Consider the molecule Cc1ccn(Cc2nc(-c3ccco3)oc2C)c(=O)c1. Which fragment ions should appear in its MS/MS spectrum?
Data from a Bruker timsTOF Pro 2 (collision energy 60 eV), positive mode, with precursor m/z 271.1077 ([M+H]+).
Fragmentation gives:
**>30%** 94.0292 [C5H4NO+]
**5-30%** 95.0132
**<5%** 69.0335 [C4H5O+], 92.0497 [C6H6N+]
Collision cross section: 159.9
